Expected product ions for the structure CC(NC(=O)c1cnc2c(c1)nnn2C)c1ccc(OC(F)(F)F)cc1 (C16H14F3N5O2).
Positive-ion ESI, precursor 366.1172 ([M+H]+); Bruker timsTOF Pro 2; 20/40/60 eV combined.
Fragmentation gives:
{"msms": [[366.1186, 1.000, "C16H15F3N5O2+"], [178.0730, 0.699], [133.0513, 0.171, "C6H5N4+"], [78.0342, 0.079], [103.0548, 0.078], [105.0452, 0.050], [163.0620, 0.045], [135.0665, 0.040, "C6H7N4+"], [133.0400, 0.038], [77.0390, 0.032, "C6H5+"], [92.0372, 0.026], [280.1199, 0.025]]}
Ion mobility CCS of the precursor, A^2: 189.2
